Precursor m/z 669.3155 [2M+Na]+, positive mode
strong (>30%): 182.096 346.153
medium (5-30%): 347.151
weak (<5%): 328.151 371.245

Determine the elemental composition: C19H21N3O2. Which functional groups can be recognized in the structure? amide; lactam; benzene ring; pyridine. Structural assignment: C1(C(=O)NC(c2ccc(C)cc2)c2ccccn2)CCCC(=O)N1. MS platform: Bruker timsTOF Pro 2. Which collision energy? 60 eV. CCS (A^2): 250.2.
